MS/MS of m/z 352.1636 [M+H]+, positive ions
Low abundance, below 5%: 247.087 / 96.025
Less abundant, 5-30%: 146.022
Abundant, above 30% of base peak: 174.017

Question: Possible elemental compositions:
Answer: C20H24ClF2N (-0.6 ppm), C18H20F3N3O (+1.4 ppm), C13H21N9OS (-7.6 ppm), C17H22FN3O4 (-8.9 ppm), C17H28Cl2FNO (+8.9 ppm); 53 CHNOPSFCl formulas within 10 ppm
Question: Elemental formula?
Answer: C18H20F3N3O
Question: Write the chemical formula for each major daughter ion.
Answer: 174.017 C7H3F3NO+, 146.022 C6H3F3N+
Question: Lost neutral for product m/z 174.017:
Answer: C11H18N2
Question: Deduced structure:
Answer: c1(C)ccc(C(CNC(=O)c2cccnc2C(F)(F)F)N(C)C)cc1
Question: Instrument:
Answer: Bruker timsTOF Pro 2
Question: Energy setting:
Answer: 40 eV
Question: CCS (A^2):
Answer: 178.5
